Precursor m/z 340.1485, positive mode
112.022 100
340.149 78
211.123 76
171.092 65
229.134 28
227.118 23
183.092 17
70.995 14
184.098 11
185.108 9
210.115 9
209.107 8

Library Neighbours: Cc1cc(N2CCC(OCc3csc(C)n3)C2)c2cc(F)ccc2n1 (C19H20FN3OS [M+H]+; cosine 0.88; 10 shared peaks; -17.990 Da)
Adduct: [M+H]+
Formula: C19H21N3OS
Fragments: 229.134 C14H17N2O+, 227.118 C14H15N2O+, 211.123 C14H15N2+, 171.092 C11H11N2+, 112.022 C5H6NS+
Rdbe: 11
Groups: benzene ring; pyridine; pyrrolidine; thiazole
Smiles: O(Cc1csc(C)n1)C1CCN(c2cc(C)nc3ccccc23)C1
Instrument: Bruker timsTOF Pro 2
Collision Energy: 40 eV
Ccs: 180.8
